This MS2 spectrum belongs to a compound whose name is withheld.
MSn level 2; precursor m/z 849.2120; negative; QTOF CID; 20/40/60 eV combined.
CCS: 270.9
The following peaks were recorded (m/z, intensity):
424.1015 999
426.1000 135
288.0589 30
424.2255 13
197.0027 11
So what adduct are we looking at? [2M-H]-
Molecular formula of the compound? C18H23N3O5S2
Q: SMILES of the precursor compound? CCN(CC)S(=O)(=O)c1cc(C(=O)Nc2cccc(S(N)(=O)=O)c2)ccc1C
